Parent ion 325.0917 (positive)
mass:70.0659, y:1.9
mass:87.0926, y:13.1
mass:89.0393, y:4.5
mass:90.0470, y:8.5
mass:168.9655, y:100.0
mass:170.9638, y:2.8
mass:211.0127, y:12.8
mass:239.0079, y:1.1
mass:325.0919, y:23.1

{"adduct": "[M+H]+", "formula": "C15H21BrN2O", "groups": "amide; primary amine; benzene ring; pyrrolidine; aryl bromide", "smiles": "CCC(Cc1ccccc1Br)C(=O)N1CCC(N)C1", "name": "1-[(3R)-3-aminopyrrolidin-1-yl]-2-[(2-bromophenyl)methyl]butan-1-one", "instrument": "Bruker timsTOF Pro 2", "collision_energy": "20/40/60 eV combined"}
